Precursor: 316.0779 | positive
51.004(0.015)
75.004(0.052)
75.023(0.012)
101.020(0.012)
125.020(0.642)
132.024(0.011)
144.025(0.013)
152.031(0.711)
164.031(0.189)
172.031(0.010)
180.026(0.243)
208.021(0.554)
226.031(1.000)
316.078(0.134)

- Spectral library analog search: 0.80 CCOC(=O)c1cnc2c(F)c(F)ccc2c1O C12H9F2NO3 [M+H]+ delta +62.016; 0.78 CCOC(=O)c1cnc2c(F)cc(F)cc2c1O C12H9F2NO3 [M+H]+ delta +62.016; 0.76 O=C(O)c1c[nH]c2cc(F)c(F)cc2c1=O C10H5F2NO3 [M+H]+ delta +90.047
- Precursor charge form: [M+H]+
- Determine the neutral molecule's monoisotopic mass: 315.0707
- Possible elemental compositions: C17H11F2NO3 (-0.2 ppm), C8H13F3N5O3P (-0.6 ppm), C9H13ClF3N5O2 (-1.2 ppm), C10H17ClF2N3O2P (-2.8 ppm), C11H12F2N5O2P (+3.0 ppm); 31 CHNOPSFCl formulas within 5 ppm
- Which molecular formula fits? C17H11F2NO3
- Fragment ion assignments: 208.021 C10H4F2NO2+, 180.026 C9H4F2NO+, 164.031 C9H4F2N+, 152.031 C8H4F2N+
- What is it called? 6,7-difluoro-3-(4-methoxybenzoyl)-1,4-dihydroquinolin-4-one
- Inferred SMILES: COc1ccc(C(=O)c2c[nH]c3cc(F)c(F)cc3c2=O)cc1
- Which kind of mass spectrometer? Orbitrap ID-X, MSn scans merged into one pseudo-MS2
- Energy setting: NCE 20/30/40/60 merged
